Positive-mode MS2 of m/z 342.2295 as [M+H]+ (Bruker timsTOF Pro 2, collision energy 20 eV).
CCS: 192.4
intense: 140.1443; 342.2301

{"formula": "C19H27N5O", "smiles": "CC(C)C(C(=O)Nc1cnn(Cc2ccccn2)c1)N1CCCCC1"}
